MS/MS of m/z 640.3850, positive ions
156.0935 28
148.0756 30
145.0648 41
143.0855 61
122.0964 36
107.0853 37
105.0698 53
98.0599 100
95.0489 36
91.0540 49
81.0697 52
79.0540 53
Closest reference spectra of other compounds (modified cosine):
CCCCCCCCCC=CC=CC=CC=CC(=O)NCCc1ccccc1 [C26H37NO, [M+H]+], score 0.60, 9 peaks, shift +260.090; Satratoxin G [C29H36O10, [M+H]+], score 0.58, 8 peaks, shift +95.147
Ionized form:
[M+H]+
Formula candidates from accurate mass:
C34H54FNO9 (-0.8 ppm), C33H49F4N5O3 (+0.9 ppm), C37H53NO8 (+0.9 ppm), C29H51FN9O4P (-1.3 ppm), C27H55Cl2N9O4 (+3.6 ppm); 150 CHNOPSFCl formulas within 5 ppm
Chemical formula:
C37H53NO8
Elemental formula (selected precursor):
C37H54NO8+
Anyone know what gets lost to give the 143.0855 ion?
C26H43NO8
Name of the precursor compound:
Moxidectin
Molecular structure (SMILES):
C1(C)=CCC2CC(CC3(CC(=NOC)C(C)C(C(C)=CC(C)C)O3)O2)OC(=O)C2C=C(C)C(O)C3OCC(=CC=CC(C)C1)C23O
MS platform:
Orbitrap ID-X
Which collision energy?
60% (normalized)
